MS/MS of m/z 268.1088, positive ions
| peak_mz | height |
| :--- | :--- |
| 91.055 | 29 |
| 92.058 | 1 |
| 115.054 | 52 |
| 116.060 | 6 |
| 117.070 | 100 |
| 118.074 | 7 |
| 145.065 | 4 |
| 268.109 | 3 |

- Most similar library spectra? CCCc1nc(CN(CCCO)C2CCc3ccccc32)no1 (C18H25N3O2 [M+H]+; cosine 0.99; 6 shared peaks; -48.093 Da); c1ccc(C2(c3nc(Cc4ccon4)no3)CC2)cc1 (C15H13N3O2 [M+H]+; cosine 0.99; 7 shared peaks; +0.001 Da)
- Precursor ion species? [M+H]+
- what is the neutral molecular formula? C15H13N3O2
- Give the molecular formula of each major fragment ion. 117.070 C9H9+; 115.054 C9H7+; 91.055 C7H7+
- Compound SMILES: Cc1ocnc1-c1noc(C2(c3ccccc3)CC2)n1
- MS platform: Bruker timsTOF Pro 2
- Collision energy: stepped 20/40/60 eV
- Collision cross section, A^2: 158.8
